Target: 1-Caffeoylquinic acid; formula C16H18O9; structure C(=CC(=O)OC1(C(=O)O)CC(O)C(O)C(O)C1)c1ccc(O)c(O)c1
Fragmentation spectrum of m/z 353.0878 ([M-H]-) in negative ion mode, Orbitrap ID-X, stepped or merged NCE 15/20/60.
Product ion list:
m/z | 85.029 | 87.008 | 93.034 | 127.039 | 135.044 | 191.056 | 353.088
I(rel) | 120 | 22 | 44 | 34 | 23 | 999 | 95
